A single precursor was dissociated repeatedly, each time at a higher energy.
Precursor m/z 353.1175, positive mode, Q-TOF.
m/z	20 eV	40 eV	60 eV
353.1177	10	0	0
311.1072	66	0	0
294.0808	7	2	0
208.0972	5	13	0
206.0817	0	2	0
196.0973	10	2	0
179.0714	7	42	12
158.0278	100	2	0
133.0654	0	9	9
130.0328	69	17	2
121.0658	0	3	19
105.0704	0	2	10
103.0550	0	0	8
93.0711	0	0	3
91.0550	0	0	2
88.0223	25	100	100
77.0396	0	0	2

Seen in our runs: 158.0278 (C6H8NO2S+) tops the low-energy scan, 88.0223 (C3H6NS+) tops the high-energy scan.
adduct: [M+H]+
fragments: 311.1072 C14H19N2O4S+, 208.0972 C11H14NO3+, 179.0714 C10H11O3+, 158.0278 C6H8NO2S+, 130.0328 C5H8NOS+, 121.0658 C8H9O+, 105.0704 C8H9+, 88.0223 C3H6NS+
formula: C16H20N2O5S
smiles: CC(=O)N1CSCC1C(=O)NCCc1ccc(OCC(=O)O)cc1
name: 2-(4-{2-[(3-acetyl-1,3-thiazolidin-4-yl)formamido]ethyl}phenoxy)acetic acid
